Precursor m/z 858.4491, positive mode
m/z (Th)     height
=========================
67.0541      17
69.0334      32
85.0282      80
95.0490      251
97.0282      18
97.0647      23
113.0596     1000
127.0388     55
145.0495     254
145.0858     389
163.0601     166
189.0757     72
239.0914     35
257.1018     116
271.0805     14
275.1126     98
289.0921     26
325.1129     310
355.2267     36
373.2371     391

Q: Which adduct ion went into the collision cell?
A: [M+NH4]+
Q: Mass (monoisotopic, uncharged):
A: 840.4144
Q: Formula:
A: C42H64O17
Q: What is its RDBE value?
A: 11
Q: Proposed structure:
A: C1(OC2CCC3(C)C(CCC45CCC(C6=CC(=O)OC6)C(C)(CCC43)C5=O)C2)CC(OC)C(OC2OC(COC3OC(CO)C(O)C(O)C3O)C(O)C(O)C2O)C(C)O1
Q: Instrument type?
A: Orbitrap ID-X
Q: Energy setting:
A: NCE 20%
